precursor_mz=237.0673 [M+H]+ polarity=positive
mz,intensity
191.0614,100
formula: C11H9FN2O3
fragments: 191.0614 C10H8FN2O+
smiles: O=C(O)Cc1cc(=O)n(-c2ccc(F)cc2)[nH]1
instrument: Orbitrap ID-X
collision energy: 30% (normalized)
